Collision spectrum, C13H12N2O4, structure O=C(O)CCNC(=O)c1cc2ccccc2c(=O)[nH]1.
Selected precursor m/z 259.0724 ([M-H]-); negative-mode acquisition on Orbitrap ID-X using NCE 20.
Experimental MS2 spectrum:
large [30-100%] | 187.051
medium [5-30%] | 41.998, 144.045, 259.072
